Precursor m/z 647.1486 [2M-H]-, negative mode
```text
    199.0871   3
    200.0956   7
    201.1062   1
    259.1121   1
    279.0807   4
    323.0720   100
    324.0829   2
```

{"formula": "C14H16N2O5S", "precursor_ion": "C28H31N4O10S2-", "fragments": "279.0807 C13H15N2O3S-", "smiles": "CS(=O)(=O)N1CCc2c(NC(=O)C3CC3C(=O)O)cccc21", "instrument": "Bruker timsTOF Pro 2", "collision_energy": "20/40/60 eV combined", "ccs": "234.6"}
